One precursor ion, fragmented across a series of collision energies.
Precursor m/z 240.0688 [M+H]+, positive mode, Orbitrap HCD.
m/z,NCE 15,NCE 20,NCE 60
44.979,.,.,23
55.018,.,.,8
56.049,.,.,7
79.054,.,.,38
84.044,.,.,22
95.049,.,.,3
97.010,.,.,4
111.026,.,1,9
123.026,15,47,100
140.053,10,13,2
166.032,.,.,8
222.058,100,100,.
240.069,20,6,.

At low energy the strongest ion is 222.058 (C11H12NO2S+), but at high energy 123.026 (C7H7S+) outgrows it.
Fragments: 222.058 C11H12NO2S+, 140.053 C7H10NS+, 123.026 C7H7S+, 84.044 C4H6NO+
Formula: C11H13NO3S
Smiles: C1Cc2sccc2CN1C(=O)CCC(=O)O
